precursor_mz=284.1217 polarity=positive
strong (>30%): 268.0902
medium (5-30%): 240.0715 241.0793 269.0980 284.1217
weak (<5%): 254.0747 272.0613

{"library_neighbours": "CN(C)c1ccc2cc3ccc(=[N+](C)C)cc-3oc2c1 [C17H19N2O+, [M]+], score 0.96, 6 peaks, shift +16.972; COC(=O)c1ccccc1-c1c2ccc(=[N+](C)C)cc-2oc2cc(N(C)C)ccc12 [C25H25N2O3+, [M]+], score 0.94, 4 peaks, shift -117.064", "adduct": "[M]+", "formula": "C16H18N3S+", "fragments": "269.0980 C15H15N3S+; 268.0902 C15H14N3S+; 254.0747 C14H12N3S+; 241.0793 C14H13N2S+; 240.0715 C14H12N2S+", "neutral_losses": "CH3 (a methyl radical) to 269.0980", "groups": "aniline nitrogen, benzene ring", "smiles": "c1c2sc3cc(N(C)C)ccc3nc-2ccc1=[N+](C)C", "name": "3-N,3-N,7-N,7-N-tetramethylphenothiazin-5-ium-3,7-diamine", "instrument": "Orbitrap ID-X", "collision_energy": "NCE 60"}
